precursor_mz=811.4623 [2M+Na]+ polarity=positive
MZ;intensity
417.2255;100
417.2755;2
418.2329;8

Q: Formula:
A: C23H30N4O2
Q: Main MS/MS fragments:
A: 417.2255 C23H30N4NaO2+
Q: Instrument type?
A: Bruker timsTOF Pro 2
Q: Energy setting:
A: 60 eV
Q: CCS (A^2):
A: 270.8
